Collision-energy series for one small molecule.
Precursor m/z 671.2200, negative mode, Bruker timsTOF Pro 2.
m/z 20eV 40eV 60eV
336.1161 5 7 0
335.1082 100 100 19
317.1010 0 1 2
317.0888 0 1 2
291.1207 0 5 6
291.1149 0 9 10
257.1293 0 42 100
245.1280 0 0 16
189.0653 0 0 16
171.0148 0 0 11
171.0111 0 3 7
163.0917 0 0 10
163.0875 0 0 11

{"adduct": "[2M-H]-", "formula": "C16H20N2O4S", "smiles": "CC(=O)Nc1cc(NC(=O)CC2(C(=O)O)CCSC2)ccc1C"}
